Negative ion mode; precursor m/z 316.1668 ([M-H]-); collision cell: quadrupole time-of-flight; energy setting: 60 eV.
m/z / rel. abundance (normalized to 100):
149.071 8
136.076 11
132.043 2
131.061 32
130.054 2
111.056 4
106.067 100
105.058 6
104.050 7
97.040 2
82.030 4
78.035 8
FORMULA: C17H23N3O3
SMILES: O=C1CCC(NC(=O)c2[nH]ccc2C2CC2)C(C2CCCO2)N1
